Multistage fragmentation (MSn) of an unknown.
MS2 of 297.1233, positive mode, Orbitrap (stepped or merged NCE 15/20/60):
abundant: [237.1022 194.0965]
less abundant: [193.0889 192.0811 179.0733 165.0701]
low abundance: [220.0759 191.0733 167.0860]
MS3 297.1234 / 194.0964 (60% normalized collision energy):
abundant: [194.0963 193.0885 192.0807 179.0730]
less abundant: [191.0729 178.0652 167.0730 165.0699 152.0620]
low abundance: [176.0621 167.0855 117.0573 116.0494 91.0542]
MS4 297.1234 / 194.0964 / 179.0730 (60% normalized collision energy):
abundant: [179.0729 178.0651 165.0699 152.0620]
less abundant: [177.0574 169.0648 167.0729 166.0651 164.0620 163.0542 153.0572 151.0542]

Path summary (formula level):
C17H17N2O3+, minus C3H5NO3 gives C14H12N+, minus CH3 gives C13H9N+
Adduct	[M+H]+
Formula	C17H16N2O3
Smiles	CC(=O)OC1Cc2ccccc2N(C(N)=O)c2ccccc21
Name	Eslicarbazepine acetate
